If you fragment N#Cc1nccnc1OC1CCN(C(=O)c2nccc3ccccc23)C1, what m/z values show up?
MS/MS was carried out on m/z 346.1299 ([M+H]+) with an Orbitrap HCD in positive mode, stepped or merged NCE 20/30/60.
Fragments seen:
128.049	31
146.060	100
174.055	27
225.102	25
346.129	73
